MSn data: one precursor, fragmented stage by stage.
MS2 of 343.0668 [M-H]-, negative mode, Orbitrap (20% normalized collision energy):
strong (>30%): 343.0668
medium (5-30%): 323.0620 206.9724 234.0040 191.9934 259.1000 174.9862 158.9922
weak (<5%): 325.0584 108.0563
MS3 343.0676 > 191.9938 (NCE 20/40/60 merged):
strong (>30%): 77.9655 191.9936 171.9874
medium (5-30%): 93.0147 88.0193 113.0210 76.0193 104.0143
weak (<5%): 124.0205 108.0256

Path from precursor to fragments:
C13H13F2N4O3S- -(C7H9N3O)-> C6H4F2NO2S-
Question: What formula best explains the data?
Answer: C13H14F2N4O3S
Question: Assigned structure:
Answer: N(CC1CCC(c2ncn[nH]2)O1)S(=O)(=O)c1ccc(F)cc1F
Question: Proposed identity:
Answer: 2,4-difluoro-N-{[(2R,5S)-5-(1H-1,2,4-triazol-5-yl)oxolan-2-yl]methyl}benzene-1-sulfonamide
